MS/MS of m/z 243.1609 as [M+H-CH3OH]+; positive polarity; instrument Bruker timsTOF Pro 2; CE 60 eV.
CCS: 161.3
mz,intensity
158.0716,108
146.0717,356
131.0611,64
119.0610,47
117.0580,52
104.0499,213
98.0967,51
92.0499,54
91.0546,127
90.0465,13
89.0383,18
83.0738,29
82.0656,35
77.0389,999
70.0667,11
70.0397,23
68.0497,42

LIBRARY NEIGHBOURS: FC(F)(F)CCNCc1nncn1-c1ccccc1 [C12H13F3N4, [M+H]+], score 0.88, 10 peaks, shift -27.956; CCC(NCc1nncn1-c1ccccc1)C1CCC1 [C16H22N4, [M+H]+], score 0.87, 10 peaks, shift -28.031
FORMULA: C15H22N4O
GROUPS: methoxy; secondary amine; benzene ring
SMILES: CCC(C)(CNCc1nncn1-c1ccccc1)OC
